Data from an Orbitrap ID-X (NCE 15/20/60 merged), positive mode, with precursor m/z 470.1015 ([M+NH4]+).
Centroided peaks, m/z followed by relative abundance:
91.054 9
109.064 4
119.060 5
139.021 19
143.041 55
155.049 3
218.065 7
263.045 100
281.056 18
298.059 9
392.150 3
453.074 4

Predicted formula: C20H18F2N2O4S2
SMILES: Cc1ccc(S(=O)(=O)Nc2cc(F)c(F)cc2NS(=O)(=O)c2ccc(C)cc2)cc1
